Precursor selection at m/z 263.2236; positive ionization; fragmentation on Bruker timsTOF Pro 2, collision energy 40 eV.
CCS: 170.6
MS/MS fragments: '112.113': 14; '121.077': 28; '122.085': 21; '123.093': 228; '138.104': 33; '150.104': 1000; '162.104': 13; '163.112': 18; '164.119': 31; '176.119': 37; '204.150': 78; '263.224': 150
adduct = [M+H]+
formula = C15H26N4
smiles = CCc1nc(C)cc(N2CCC(NC(C)C)CC2)n1
name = 1-(2-ethyl-6-methylpyrimidin-4-yl)-N-(propan-2-yl)piperidin-4-amine
